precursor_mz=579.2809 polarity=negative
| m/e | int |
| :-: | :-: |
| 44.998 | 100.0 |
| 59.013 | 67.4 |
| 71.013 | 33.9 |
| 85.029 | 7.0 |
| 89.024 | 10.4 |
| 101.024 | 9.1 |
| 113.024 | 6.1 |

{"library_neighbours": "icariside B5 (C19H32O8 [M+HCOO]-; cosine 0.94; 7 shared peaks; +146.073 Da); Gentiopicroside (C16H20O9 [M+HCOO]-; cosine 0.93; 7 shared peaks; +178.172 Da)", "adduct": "[M+HCOO]-", "neutral_mass": "534.2829", "formula": "C29H42O9", "precursor_ion": "C30H43O11-", "rdbe": "9", "class": "Steroids and steroid derivatives / Steroidal glycosides", "smiles": "CC12CCC(OC3OC(CO)C(O)C(O)C3O)CC1=CCC1C2CCC2(C)C(C3=CC(=O)OC3)CCC12O", "instrument": "Orbitrap ID-X", "collision_energy": "60% (normalized)"}
